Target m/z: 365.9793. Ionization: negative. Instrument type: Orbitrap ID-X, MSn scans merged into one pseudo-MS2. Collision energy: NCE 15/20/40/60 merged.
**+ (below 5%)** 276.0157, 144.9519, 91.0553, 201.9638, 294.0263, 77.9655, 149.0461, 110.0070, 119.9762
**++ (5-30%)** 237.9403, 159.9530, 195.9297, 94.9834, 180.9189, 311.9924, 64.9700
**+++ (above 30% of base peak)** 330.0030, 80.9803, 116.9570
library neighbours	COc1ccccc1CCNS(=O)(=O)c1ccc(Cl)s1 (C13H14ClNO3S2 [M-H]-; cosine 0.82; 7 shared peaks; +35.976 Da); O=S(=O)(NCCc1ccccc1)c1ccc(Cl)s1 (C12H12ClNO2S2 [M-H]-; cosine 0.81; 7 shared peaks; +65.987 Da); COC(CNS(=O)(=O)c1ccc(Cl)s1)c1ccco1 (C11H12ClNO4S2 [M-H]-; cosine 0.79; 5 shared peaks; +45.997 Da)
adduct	[M+Cl]-
neutral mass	331.0104
candidate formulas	C13H14ClNO3S2 (-1.4 ppm), C16H4F3NO4 (+2.0 ppm), C12H6N5O5P (-2.3 ppm), C9H15FNO5PS2 (-4.3 ppm); 46 CHNOPSFCl formulas within 5 ppm
formula	C13H14ClNO3S2
fragments	330.0030 C13H13ClNO3S2-; 116.9570 C4H2ClS-; 80.9803 C4HS-
neutral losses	ClH (hydrogen chloride) to 330.0030
smiles	O=S(=O)(NCC(O)Cc1ccccc1)c1ccc(Cl)s1
